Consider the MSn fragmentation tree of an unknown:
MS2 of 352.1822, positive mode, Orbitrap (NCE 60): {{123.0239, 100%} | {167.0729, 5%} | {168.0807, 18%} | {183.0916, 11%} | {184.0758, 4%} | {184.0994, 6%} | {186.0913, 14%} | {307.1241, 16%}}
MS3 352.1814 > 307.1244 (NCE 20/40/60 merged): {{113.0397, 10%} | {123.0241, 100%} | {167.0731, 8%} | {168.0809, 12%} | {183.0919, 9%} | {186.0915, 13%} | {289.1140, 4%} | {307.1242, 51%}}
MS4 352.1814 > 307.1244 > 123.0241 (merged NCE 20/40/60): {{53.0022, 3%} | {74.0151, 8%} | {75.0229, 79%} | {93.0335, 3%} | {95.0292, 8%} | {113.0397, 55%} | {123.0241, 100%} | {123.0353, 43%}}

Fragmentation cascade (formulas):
C21H23FN3O+ -(C2H7N)-> C19H16FN2O+ -(C12H12N2)-> C7H4FO+
- Adduct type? [M+H]+
- What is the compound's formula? C21H22FN3O
- Name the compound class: Indoles and derivatives / Carbazoles
- Structure, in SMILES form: CN(C)C1CCc2[nH]c3ccc(NC(=O)c4ccc(F)cc4)cc3c2C1
